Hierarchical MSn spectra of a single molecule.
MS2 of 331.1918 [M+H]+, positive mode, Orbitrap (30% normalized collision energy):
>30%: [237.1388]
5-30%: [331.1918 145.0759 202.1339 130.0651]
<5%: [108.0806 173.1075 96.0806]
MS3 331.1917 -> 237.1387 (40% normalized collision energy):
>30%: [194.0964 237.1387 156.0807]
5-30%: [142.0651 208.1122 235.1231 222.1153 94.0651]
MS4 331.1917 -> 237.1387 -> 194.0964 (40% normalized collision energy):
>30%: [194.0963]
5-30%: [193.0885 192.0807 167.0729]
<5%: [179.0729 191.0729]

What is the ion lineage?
C21H23N4+ -(C5H6N2)-> C16H17N2+ -(C2H5N)-> C14H12N+
Formula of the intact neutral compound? C21H22N4. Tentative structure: c1ccc(N2CC3CCN(Cc4ccnc5ccccc45)C3C2)nc1.
